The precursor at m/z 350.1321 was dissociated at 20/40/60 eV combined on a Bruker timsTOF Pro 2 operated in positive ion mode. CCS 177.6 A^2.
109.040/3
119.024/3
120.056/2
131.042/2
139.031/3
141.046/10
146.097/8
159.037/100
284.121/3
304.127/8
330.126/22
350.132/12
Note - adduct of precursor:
[M+H]+
Neutral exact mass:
349.1238
Molecular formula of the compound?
C17H17F2N3O3
Annotated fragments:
330.126 C17H17FN3O3+, 159.037 C6H5F2N2O+, 141.046 C6H6FN2O+
Neutral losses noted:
FH (hydrogen fluoride) to 330.126
Tentative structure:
Cn1ncc(C(=O)N2CCC(C(=O)O)(c3ccccc3)C2)c1C(F)F
